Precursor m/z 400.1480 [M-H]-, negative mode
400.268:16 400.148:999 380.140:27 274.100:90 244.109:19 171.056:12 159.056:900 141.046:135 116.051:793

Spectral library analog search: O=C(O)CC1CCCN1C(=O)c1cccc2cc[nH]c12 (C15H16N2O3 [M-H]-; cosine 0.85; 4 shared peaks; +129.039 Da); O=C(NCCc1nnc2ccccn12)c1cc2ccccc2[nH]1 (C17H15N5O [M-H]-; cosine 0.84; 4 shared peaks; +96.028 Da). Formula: C21H21F2N3O3. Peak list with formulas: 159.056 C9H7N2O-; 141.046 C9H5N2-; 116.051 C8H6N-. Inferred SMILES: CN(Cc1ccc(OC(F)F)cc1)C(=O)CCNC(=O)c1c[nH]c2ccccc12. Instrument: Bruker timsTOF Pro 2. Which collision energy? stepped 20/40/60 eV. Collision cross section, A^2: 182.2.
